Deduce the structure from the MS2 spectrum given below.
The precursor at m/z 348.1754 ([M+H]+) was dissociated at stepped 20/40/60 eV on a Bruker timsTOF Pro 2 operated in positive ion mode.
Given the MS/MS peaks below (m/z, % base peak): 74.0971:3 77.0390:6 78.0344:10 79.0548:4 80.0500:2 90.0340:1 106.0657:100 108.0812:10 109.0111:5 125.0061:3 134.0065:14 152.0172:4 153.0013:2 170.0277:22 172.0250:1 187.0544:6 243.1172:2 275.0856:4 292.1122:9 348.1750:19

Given [M+H]+, one obtains M = 348.1754 - 1.0073 = 347.1681 Da.
The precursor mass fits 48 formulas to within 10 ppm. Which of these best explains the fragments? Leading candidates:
C15H26FN3O3S +0.7 ppm, 86%
C18H25N3O2S +4.0 ppm, 99%
C15H29N3O2S2 -5.7 ppm, 83%
C13H23F2N7S -6.5 ppm, 89%
m/z 153.0013 unexplained by C13H23F2N7S; explained by C18H25N3O2S as C7H5O2S+.
C18H25N3O2S is favoured by the fragmentation data (+4.0 ppm; RDBE 8).
What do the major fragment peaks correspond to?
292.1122 C14H18N3O2S+, loss of butene (C4H8)
275.0856 C14H15N2O2S+, loss of C4H11N
170.0277 C7H8NO2S+, loss of C11H18N2
134.0065 C7H4NS+, loss of C11H22N2O2
109.0111 C6H5S+, loss of C12H21N3O2
108.0812 C7H10N+, loss of C11H16N2O2S
106.0657 C7H8N+, loss of C11H18N2O2S
78.0344 C5H4N+, loss of C13H22N2O2S
77.0390 C6H5+, loss of C12H21N3O2S; phenyl
For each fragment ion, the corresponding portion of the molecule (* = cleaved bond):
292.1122 *NS(=O)(=O)c1ccccc1CNC(C)c1cccnc1
275.0856 *S(=O)(=O)c1ccccc1CNC(C)c1cccnc1
108.0812 *C(C)c1cccnc1
106.0657 *C(C)c1cccnc1
Hence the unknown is CC(NCc1ccccc1S(=O)(=O)NC(C)(C)C)c1cccnc1, corresponding to C18H25N3O2S.
